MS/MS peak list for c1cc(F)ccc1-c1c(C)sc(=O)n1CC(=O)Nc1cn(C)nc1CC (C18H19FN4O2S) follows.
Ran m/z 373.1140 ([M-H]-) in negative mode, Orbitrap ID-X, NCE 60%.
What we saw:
{"peaks": [[41.998,100,"CNO-"],[160.056,64],[188.052,40],[208.024,28,"C10H7FNOS-"],[228.989,22]]}
